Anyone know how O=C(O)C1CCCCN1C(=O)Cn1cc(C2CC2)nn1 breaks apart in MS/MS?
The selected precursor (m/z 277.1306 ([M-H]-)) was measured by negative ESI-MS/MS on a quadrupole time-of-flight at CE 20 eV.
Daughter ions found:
277.1309 (100), 177.1032 (80), 205.1345 (63), 128.0712 (48), 233.1407 (40), 108.0559 (17), 259.1190 (17)
CCS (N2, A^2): 170.0
